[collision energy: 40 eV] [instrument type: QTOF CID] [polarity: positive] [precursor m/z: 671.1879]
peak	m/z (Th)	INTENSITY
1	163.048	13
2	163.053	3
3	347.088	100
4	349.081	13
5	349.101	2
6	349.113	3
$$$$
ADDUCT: [2M+Na]+
FORMULA: C14H17ClN4O3
FRAGMENTS: 347.088 C14H17ClN4NaO3+, 163.048 C6H8N2NaO2+
SMILES: CCOC(=O)c1cn(CCNC(=O)c2cc(Cl)cn2C)cn1
NAME: ethyl 1-{2-[(4-chloro-1-methyl-1H-pyrrol-2-yl)formamido]ethyl}-1H-imidazole-4-carboxylate
